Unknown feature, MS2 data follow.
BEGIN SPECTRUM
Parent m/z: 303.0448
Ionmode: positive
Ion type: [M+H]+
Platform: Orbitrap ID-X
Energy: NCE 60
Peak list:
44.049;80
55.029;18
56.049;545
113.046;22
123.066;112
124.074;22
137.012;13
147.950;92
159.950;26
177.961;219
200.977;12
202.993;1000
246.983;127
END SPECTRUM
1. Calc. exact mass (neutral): 302.0378
2. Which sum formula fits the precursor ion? C10H16BrN4O2+
3. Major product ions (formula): 246.983 C6H8BrN4O2+; 202.993 C5H8BrN4+; 147.950 C2H3BrN3+; 123.066 C5H7N4+; 56.049 C3H6N+
4. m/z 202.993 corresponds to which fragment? C5H8BrN4+
5. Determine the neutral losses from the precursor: C4H8 (butene) to 246.983, C5H8O2 (a Boc group, as isobutene + CO2) to 202.993
6. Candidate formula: C10H15BrN4O2
7. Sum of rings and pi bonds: 5
8. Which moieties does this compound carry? carbamate, aryl bromide
9. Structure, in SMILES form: CC(C)(C)OC(=O)N1CCn2c(Br)nnc2C1
